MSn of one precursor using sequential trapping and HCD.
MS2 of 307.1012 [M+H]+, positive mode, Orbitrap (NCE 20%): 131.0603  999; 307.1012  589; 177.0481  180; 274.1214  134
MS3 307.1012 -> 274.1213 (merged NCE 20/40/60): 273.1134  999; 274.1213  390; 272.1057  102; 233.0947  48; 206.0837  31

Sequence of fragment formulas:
C17H15N4S+ -(HS)-> C17H14N4+
Q: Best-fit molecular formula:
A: C17H14N4S
Q: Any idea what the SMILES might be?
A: Cc1nc(SCc2nc3ccccc3[nH]2)c2ccccc2n1
